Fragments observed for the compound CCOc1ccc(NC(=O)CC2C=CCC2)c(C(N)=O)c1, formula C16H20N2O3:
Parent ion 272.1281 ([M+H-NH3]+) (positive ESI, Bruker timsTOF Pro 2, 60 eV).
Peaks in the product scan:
65.039 = 307 C5H5+
67.055 = 961 C5H7+
77.039 = 628 C6H5+
81.034 = 276 C5H5O+
104.050 = 289 C7H6N+
108.045 = 742 C6H6NO+
132.045 = 999 C8H6NO+
136.040 = 187 C7H6NO2+
Ion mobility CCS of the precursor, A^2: 163.6
